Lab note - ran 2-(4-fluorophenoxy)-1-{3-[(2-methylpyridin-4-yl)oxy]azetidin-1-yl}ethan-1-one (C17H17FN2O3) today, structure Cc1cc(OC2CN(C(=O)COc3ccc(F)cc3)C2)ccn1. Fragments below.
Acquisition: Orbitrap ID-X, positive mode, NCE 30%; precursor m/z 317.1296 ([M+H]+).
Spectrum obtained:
[42.034,95]; [56.049,230]; [97.045,32]; [110.060,1000]; [123.060,37]; [125.039,466]; [139.055,23]; [151.055,89]; [164.050,139]; [180.082,24]; [206.105,38]; [208.077,36]; [234.092,333]; [262.087,93]; [317.129,234]
